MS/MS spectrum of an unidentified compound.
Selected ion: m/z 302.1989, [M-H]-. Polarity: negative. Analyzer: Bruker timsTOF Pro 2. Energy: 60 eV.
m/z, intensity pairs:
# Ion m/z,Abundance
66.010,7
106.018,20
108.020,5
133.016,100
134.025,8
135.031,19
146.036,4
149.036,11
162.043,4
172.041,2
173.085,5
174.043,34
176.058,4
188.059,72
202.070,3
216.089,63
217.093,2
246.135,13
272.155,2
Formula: C16H25N5O
Smiles: CCC1CCCN(c2nc3c(cnn3C(C)(C)C)c(=O)[nH]2)C1
Name: 1-tert-butyl-6-(3-ethylpiperidin-1-yl)-1H,4H,5H-pyrazolo[3,4-d]pyrimidin-4-one
